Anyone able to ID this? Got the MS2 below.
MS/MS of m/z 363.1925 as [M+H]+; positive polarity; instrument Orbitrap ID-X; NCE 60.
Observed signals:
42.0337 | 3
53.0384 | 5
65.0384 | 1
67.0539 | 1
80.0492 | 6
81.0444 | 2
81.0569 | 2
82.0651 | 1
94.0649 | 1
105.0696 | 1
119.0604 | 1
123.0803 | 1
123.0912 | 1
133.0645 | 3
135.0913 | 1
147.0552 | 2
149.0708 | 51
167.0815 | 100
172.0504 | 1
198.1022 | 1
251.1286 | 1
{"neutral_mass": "362.1855", "precursor_ion": "C20H23N6O+", "formula": "C20H22N6O", "smiles": "Cn1nc(C(=O)Nc2nc3ccccc3nc2N2CCCC2)cc1C1CC1"}
